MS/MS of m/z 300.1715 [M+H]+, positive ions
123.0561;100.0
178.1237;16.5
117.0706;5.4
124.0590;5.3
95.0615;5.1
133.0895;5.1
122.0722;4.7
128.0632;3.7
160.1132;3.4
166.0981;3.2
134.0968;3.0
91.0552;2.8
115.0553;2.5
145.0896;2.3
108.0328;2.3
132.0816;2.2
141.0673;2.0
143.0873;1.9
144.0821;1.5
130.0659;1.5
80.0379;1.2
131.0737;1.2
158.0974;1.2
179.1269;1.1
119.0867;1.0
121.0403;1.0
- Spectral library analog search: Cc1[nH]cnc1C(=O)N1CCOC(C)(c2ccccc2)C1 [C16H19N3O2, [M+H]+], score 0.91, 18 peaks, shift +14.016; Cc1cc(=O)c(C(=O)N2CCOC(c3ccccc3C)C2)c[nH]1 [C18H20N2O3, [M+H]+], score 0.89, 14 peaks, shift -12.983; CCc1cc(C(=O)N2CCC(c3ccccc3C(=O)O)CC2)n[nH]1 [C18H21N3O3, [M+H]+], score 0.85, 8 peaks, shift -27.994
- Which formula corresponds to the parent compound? C17H21N3O2
- Which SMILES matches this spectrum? C(C)c1nc[nH]c1C(=O)N1CCOC(C)(c2ccccc2)C1
- Which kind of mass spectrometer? Bruker timsTOF Pro 2
- CE: 40 eV
- Collision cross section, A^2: 169.5
